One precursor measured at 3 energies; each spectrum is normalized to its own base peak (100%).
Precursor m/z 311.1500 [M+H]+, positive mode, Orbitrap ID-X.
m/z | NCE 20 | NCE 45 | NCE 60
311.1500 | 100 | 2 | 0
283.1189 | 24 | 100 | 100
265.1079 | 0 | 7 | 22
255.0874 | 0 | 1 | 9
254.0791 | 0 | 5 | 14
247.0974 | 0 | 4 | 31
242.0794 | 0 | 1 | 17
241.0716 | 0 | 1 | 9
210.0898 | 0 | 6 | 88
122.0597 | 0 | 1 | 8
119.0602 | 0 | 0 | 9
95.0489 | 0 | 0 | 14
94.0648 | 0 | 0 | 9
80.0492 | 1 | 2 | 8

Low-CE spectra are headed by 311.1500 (C17H19N4O2+); high-CE spectra are headed by 283.1189 (C15H15N4O2+).
fragments	283.1189 C15H15N4O2+, 265.1079 C15H13N4O+, 254.0791 C13H10N4O2+, 247.0974 C15H11N4+, 210.0898 C12H10N4+
formula	C17H18N4O2
smiles	CCCc1c(C(=O)OCC)cnc2nc(-c3ccccc3)nn12
